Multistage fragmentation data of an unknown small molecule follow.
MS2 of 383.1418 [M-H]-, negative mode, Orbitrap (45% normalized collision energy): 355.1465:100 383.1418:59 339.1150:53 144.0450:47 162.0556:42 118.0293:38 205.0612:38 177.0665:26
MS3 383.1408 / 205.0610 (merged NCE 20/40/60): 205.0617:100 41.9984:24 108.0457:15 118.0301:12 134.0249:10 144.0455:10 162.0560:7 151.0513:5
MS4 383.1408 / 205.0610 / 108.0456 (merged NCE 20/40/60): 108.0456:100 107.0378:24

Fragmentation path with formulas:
C21H20FN2O4-, minus C11H11FO gives C10H9N2O3-, minus C4H3NO2 gives C6H6NO-
Question: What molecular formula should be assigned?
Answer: C21H21FN2O4
Question: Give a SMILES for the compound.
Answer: CC1Oc2c(cccc2C(=O)NC2(c3ccc(F)cc3)CCOCC2)NC1=O
